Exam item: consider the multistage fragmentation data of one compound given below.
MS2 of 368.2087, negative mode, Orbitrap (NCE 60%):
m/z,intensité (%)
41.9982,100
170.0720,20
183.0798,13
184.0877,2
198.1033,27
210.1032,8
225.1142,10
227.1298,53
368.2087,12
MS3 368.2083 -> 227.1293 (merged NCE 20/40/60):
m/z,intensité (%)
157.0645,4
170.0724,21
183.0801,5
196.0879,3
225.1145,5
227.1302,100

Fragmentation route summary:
C20H26N5O2- -(C7H11NO2)-> C13H15N4-
Adduct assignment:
[M-H]-
Predicted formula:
C20H27N5O2
Give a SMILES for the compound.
CN(C(=O)N1CCC(c2nc(-c3ccccc3)n[nH]2)CC1)C1CCOCC1
